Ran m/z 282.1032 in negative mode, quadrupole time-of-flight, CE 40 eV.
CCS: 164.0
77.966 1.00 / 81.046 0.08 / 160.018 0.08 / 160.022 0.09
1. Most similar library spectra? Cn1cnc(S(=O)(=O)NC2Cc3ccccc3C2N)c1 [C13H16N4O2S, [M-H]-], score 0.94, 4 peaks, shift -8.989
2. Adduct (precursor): [M-H]-
3. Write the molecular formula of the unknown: C11H17N5O2S
4. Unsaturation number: 6
5. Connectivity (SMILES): c1(C)nn(C)c(C)c1CNS(=O)(=O)c1cnn(C)c1
